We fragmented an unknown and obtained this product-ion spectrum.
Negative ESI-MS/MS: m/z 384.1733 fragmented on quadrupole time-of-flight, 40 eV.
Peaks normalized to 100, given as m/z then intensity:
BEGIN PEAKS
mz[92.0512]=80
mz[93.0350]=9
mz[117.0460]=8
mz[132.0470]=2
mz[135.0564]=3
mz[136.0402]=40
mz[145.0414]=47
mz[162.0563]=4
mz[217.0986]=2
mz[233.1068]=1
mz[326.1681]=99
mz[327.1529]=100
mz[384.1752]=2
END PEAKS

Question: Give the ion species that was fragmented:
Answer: [M-H]-
Question: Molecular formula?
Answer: C21H24FN3O3
Question: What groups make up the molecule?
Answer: amide, tertiary amine, benzene ring, piperidine, aryl fluoride
Question: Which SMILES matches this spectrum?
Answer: NC(=O)COc1ccccc1C(=O)NC1CCN(Cc2ccc(F)cc2)CC1
Question: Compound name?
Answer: 2-(carbamoylmethoxy)-N-{1-[(4-fluorophenyl)methyl]piperidin-4-yl}benzamide
